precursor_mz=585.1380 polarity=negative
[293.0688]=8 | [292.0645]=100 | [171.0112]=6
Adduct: [2M-H]-
Formula: C14H15NO4S
Precursor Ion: C28H29N2O8S2-
Smiles: COc1ccc(S(=O)(=O)Nc2ccc(C)cc2O)cc1
Instrument: Bruker timsTOF Pro 2
Collision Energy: 20 eV
Ccs: 213.9
